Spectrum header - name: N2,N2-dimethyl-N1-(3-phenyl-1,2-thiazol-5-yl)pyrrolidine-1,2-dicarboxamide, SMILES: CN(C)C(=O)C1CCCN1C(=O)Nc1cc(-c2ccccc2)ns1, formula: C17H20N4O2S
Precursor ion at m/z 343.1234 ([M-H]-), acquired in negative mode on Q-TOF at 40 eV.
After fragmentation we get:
peak 175.0334 36 (C9H7N2S-)
peak 199.0336 3
peak 201.0126 23 (C10H5N2OS-)
peak 227.0278 8 (C12H7N2OS-)
peak 242.0385 5 (C12H8N3OS-)
peak 270.0342 100 (C13H8N3O2S-)
peak 270.0697 35 (C14H12N3OS-)
CCS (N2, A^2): 188.5
